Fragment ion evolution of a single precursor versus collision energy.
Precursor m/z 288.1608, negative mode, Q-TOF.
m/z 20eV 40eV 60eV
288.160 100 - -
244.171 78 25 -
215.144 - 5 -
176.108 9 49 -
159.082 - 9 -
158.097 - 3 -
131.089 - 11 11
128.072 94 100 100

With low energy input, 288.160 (C17H22NO3-) is the prominent product ion; with high energy input, 128.072 (C6H10NO2-) is.
1. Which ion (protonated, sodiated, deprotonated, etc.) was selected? [M-H]-
2. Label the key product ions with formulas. 244.171 C16H22NO-; 176.108 C11H14NO-; 128.072 C6H10NO2-
3. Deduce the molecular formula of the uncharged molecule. C17H23NO3
4. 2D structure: Cc1cc(C)cc(CCC(=O)N2CCCC(C(=O)O)C2)c1
